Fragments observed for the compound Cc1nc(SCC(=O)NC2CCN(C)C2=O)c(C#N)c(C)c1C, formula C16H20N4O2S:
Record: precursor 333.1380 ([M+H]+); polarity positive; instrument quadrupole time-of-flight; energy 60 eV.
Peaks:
m/z,rel. int.,Annotation
91.054,0.28,
102.034,0.04,
116.050,0.27,C8H6N+
117.056,0.14,C8H7N+
118.065,0.87,C8H8N+
128.050,0.06,C9H6N+
132.072,0.05,C5H12N2S+
145.076,1.00,C9H9N2+
147.092,0.31,C9H11N2+
157.076,0.05,
164.053,0.08,C9H10NS+
176.041,0.06,C9H8N2S+
189.049,0.06,C10H9N2S+
190.054,0.04,C10H10N2S+
191.064,0.85,C10H11N2S+
193.060,0.06,
Collision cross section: 175.9
